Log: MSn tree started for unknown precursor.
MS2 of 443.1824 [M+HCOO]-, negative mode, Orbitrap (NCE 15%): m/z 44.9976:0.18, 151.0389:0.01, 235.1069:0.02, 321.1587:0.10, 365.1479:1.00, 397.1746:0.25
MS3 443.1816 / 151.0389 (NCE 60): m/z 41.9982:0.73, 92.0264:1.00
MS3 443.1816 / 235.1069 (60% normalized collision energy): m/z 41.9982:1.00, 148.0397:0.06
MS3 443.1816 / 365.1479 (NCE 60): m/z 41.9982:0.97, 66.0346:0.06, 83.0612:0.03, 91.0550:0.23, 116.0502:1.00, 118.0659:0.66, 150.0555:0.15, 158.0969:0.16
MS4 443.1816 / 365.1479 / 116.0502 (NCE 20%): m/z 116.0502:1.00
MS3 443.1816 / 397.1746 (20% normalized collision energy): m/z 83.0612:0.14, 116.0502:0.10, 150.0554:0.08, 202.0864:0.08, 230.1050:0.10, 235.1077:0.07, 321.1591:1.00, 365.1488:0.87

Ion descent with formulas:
C23H27N2O7-, minus C15H20N2O4 gives C8H7O3-
C23H27N2O7-, minus CH2O2 gives C22H25N2O5-
Question: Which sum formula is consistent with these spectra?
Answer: C22H26N2O5
Question: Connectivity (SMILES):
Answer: COC(=O)C(Cc1ccccc1)NC(=O)CCCNC(=O)c1cccc(OC)c1
